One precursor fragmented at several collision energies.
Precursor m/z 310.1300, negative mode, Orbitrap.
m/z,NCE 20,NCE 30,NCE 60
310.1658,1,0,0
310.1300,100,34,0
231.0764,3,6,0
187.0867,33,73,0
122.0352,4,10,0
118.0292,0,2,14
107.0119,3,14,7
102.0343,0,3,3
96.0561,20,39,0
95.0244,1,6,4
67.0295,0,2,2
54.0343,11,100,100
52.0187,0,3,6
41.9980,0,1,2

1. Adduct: [M-H]-
2. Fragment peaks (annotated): 187.0867 C11H11N2O-; 122.0352 C5H4N3O-; 107.0119 C4HN3O-; 96.0561 C4H6N3-
3. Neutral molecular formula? C16H17N5O2
4. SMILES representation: COc1ccc(-c2cc(C(=O)Nc3cnn(C)c3)n(C)n2)cc1
